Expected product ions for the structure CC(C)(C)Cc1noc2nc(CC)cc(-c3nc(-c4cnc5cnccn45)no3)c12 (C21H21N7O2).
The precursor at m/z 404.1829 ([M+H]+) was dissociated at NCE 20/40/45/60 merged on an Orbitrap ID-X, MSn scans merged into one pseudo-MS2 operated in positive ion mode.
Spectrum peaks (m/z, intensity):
peak_list = {52.018: 21, 53.026: 3, 67.029: 3, 79.029: 14, 80.037: 9, 91.029: 5, 97.040: 19, 106.040: 6, 118.040: (5, "C6H4N3+"), 119.048: (4, "C6H5N3+"), 145.051: 43, 160.062: (5, "C7H6N5+"), 161.046: 100, 332.089: (10, "C16H10N7O2+"), 347.113: (3, "C17H13N7O2+"), 404.183: (36, "C21H22N7O2+")}
